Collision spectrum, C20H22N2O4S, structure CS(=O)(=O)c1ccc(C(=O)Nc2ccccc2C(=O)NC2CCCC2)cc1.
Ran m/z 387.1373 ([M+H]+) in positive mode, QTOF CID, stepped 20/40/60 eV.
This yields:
86.097 (40, C5H12N+), 121.029 (34), 146.024 (14, C8H4NO2+), 183.012 (41, C8H7O3S+), 223.063 (13, C14H9NO2+), 302.049 (100, C15H12NO4S+), 304.047 (7)
CCS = 202.7
